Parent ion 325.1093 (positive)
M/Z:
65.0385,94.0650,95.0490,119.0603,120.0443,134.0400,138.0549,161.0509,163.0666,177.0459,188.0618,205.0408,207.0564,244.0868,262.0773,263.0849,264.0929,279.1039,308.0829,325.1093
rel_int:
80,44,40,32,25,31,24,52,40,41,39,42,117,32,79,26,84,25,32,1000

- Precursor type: [M+H]+
- Elemental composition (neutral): C17H13FN4O2
- Major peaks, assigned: 264.0929 C16H11FN3+; 262.0773 C16H9FN3+; 94.0650 C6H8N+
- Functional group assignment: carboxylic acid, aniline nitrogen, benzene ring, pyrimidine, aryl fluoride
- SMILES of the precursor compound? O=C(O)c1ccccc1Nc1nc(Nc2ccccc2)ncc1F
- Instrument: Orbitrap ID-X
- CE: NCE 20/60 merged
